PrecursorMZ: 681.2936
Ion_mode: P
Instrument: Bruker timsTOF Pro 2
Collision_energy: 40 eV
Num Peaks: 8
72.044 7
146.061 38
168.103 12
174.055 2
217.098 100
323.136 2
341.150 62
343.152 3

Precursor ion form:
[2M+H]+
What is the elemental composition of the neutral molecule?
C19H20N2O4
Write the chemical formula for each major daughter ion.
341.150 C19H21N2O4+; 217.098 C12H13N2O2+; 168.103 C9H14NO2+; 146.061 C9H8NO+; 72.044 C3H6NO+
Structure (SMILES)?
COc1ccc(OCCNC(=O)C2CC(=O)Nc3ccccc32)cc1
